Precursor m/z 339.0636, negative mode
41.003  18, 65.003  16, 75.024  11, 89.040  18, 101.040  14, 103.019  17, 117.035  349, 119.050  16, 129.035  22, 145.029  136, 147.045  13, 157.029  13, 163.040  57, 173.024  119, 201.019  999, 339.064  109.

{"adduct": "[M+Cl]-", "formula": "C16H16O6", "class": "Phenylpropanoids and polyketides / Coumarins and derivatives", "np_class": "Shikimates and Phenylpropanoids > Coumarins > Furocoumarins", "name": "Oxypeucedanin", "smiles": "CC(C)(O)C(O)COc1c2ccoc2cc2oc(=O)ccc12", "instrument": "Orbitrap ID-X, MSn scans merged into one pseudo-MS2", "collision_energy": "stepped or merged NCE 15/20/40/60"}
